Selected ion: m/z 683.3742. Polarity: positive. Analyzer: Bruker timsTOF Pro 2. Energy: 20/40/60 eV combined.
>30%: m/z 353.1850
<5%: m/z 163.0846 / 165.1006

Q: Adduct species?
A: [2M+Na]+
Q: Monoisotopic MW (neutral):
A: 330.1943
Q: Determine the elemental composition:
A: C19H26N2O3
Q: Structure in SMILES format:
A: CNC(=O)C1CCCCN1C(=O)COc1ccc2c(c1)CCCC2
Q: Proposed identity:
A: N-methyl-1-[2-(5,6,7,8-tetrahydronaphthalen-2-yloxy)acetyl]piperidine-2-carboxamide
